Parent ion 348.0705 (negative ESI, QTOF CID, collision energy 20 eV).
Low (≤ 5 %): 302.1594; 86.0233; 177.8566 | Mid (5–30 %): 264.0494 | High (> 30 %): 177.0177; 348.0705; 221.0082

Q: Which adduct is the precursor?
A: [M-H]-
Q: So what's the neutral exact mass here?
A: 349.0784
Q: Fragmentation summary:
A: 264.0494 C16H10NOS-, 177.0177 C10H6FS-
Q: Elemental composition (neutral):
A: C17H16FNO4S
Q: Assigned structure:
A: c1cc(F)ccc1-c1ccc(C(=O)N2CCOC(CC(=O)O)C2)s1
